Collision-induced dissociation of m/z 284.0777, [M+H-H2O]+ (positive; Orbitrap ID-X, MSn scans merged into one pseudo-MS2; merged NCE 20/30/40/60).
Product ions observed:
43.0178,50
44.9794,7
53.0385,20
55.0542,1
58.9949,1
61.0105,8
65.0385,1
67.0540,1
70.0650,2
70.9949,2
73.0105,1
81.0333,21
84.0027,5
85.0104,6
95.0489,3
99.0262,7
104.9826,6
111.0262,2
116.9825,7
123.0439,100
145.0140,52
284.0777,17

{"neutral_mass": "301.0806", "candidate_formulas": "C12H19Cl2F2NO (-0.6 ppm), C13H19NO3S2 (+1.2 ppm), C9H15F3N3O3P (+2.2 ppm), C8H12ClN9O2 (+2.5 ppm), C8H14F3N5O2S (-3.5 ppm); 22 CHNOPSFCl formulas within 5 ppm", "formula": "C13H19NO3S2", "fragments": "145.0140 C6H9S2+, 123.0439 C7H7O2+, 81.0333 C5H5O+, 53.0385 C4H5+, 43.0178 C2H3O+", "name": "N-[(6-Hydroxy-1,4-dithiepan-6-yl)methyl]-2,5-dimethylfuran-3-carboxamide", "smiles": "Cc1cc(C(=O)NCC2(O)CSCCSC2)c(C)o1"}
